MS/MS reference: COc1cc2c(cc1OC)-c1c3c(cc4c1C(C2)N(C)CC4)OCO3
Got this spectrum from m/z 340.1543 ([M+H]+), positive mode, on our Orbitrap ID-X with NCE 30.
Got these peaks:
strong (>30%): 279.1016 [C18H15O3+] 309.1121 [C19H17O4+]
medium (5-30%): 251.1066 [C17H15O2+] 278.0940 [C18H14O3+]
